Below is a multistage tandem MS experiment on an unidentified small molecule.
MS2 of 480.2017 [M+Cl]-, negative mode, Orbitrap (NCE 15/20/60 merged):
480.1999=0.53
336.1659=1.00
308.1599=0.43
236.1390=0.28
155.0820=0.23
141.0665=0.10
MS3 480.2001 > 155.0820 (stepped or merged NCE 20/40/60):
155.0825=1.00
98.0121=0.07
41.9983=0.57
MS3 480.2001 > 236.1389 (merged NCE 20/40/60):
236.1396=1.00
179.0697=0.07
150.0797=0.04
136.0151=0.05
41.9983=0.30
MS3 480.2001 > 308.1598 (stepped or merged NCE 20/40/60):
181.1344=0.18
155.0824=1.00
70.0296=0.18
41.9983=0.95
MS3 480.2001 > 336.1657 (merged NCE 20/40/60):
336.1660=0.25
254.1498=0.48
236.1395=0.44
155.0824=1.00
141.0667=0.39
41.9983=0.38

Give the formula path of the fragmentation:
C22H31ClN5O5- -(C15H20ClN3O3)-> C7H11N2O2-
C22H31ClN5O5- -(C10H13ClN2O3)-> C12H18N3O2-
C22H31ClN5O5- -(C7H9ClN2O)-> C15H22N3O4-
C22H31ClN5O5- -(C7H9ClO)-> C15H22N5O4-
{"formula": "C22H31N5O5", "name": "Z-Lvg-chn2", "smiles": "CC(C)CC(NC(=O)OCc1ccccc1)C(=O)NC(C(=O)NCC(=O)C=[N+]=[N-])C(C)C"}
